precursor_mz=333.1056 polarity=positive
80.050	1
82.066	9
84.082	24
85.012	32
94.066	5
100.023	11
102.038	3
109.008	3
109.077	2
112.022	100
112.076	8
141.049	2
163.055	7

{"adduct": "[M+H]+", "neutral_mass": "332.0977", "formula": "C12H20N4O3S2", "smiles": "Cc1ncsc1CN(C)C(=O)C1CCN(S(N)(=O)=O)CC1", "instrument": "Bruker timsTOF Pro 2", "collision_energy": "60 eV", "ccs": "161.7"}
